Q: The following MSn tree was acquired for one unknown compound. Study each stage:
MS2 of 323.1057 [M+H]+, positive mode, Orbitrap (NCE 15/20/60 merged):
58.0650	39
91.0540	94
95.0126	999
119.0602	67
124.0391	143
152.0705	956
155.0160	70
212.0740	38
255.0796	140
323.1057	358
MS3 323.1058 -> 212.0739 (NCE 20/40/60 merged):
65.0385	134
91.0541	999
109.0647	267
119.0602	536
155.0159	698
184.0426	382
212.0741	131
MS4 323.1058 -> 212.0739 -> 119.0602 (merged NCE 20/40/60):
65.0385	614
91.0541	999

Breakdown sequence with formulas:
C15H19N2O4S+ -(C5H5NO2)-> C10H14NO2S+
1. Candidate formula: C15H18N2O4S
2. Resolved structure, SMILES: Cc1ccc(S(=O)(=O)NCCCNC(=O)c2ccco2)cc1
